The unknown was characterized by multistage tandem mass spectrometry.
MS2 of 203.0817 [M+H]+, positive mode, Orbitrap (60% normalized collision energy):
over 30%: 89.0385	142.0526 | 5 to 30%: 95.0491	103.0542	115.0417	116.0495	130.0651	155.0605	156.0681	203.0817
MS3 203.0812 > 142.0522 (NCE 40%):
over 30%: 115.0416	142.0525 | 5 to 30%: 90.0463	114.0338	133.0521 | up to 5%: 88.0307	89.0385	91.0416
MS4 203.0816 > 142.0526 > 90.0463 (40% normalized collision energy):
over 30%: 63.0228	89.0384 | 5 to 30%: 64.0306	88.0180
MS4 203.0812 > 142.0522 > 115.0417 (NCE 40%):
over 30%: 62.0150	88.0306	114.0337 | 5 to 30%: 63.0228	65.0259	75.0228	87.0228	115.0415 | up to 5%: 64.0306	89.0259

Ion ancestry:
C11H11N2O2+ -(C2H5O2)-> C9H6N2+ -(C2N2)-> C7H6+
C11H11N2O2+ -(C2H5O2)-> C9H6N2+ -(CHN)-> C8H5N+
FORMULA: C11H10N2O2
SMILES: Cc1cc(C(=O)O)nn1-c1ccccc1
